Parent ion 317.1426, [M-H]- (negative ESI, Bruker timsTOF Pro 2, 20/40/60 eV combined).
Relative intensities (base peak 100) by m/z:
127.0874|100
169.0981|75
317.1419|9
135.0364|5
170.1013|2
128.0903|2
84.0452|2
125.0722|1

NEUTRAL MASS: 318.1492
PRECURSOR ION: C16H18FN4O2-
FRAGMENTS: 169.0981 C8H13N2O2-, 135.0364 C7H4FN2-, 127.0874 C6H11N2O-
FORMULA: C16H19FN4O2
RDBE: 9
GROUPS: amide, aniline nitrogen, nitrile, benzene ring, piperazine, aryl fluoride
SMILES: c1(F)ccc(NCCC(=O)N2CCN(C(C)=O)CC2)c(C#N)c1
